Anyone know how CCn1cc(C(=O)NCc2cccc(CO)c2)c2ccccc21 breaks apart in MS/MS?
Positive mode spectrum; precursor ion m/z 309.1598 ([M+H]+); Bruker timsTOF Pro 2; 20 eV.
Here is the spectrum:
121.0651: 6 = C8H9O+; 172.0763: 34 = C11H10NO+; 234.1286: 18; 248.1444: 21; 262.1214: 7 = C18H16NO+; 263.1187: 13 = C17H15N2O+; 291.1500: 100 = C19H19N2O+; 309.1604: 13 = C19H21N2O2+
CCS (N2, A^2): 178.9
